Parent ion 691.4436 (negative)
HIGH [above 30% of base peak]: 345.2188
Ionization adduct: [2M-H]-. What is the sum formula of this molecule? C20H30N2O3. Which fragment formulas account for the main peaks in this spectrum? 345.2188 C20H29N2O3-. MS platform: Bruker timsTOF Pro 2. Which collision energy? stepped 20/40/60 eV. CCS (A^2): 264.3.
